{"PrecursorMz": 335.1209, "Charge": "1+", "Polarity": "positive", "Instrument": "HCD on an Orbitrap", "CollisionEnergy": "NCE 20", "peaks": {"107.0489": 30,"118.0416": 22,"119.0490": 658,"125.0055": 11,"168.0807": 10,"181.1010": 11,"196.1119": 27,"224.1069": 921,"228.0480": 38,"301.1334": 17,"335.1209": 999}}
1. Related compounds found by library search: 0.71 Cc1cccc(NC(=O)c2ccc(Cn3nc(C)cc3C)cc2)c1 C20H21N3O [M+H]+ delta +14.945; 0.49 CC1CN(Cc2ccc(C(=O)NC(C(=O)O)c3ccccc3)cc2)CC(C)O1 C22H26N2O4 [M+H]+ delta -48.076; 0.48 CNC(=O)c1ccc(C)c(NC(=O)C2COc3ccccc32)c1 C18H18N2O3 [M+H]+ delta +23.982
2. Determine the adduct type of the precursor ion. [M+H]+
3. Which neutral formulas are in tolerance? C20H18N2OS (-1.1 ppm), C12H20ClFN6S (-1.9 ppm), C11H24ClFN2O4S (+2.1 ppm), C17H19FN2O2S (-4.5 ppm), C11H18F4N2O5 (-4.7 ppm); 35 CHNOPSFCl formulas within 5 ppm
4. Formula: C20H18N2OS
5. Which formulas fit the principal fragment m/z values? 228.0480 C13H10NOS+; 224.1069 C15H14NO+; 119.0490 C8H7O+
6. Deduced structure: Cc1ccc(NC(=O)c2ccc(CSc3ccccn3)cc2)cc1
